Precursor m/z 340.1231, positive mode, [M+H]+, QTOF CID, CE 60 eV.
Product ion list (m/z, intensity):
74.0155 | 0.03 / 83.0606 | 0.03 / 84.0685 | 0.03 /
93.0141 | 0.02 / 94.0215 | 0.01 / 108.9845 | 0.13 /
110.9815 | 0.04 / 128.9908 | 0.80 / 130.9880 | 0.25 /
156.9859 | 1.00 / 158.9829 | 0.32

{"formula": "C16H19ClFN3O2", "smiles": "CN1CCC(N2CCN(C(=O)c3ccc(F)cc3Cl)CC2)C1=O"}
